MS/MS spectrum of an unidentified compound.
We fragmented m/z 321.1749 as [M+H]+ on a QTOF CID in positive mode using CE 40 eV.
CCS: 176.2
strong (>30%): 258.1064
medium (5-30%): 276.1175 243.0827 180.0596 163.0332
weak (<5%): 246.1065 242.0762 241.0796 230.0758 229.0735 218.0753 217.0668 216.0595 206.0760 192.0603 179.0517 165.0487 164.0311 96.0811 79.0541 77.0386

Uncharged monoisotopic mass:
320.1671
Q: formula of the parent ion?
C16H25N4OS+
Which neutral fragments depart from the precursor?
C2H7N (dimethylamine or ethylamine) to 276.1175
What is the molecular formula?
C16H24N4OS
Can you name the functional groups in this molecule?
alcohol; tertiary amine; aniline nitrogen; piperidine; thiophene; pyrimidine
Any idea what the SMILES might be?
CCc1cc2c(N3CCCC(O)(CN(C)C)C3)ncnc2s1
